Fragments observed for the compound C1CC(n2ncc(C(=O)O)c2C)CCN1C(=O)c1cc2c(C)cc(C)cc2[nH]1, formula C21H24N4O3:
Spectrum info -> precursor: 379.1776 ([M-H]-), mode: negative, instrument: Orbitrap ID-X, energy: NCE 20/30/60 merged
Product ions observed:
41.9981: 4
81.0455: 100
125.0354: 14
144.0815: 17
187.0878: 2
253.1345: 21
335.1876: 44
379.1769: 57
